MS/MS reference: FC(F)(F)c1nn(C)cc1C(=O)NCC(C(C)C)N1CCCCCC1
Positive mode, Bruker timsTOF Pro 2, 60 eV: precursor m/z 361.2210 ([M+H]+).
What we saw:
[101.021] 3
[134.036] 17 C6H4N3O+
[177.028] 100 C6H4F3N2O+
Ion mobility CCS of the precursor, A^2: 182.6
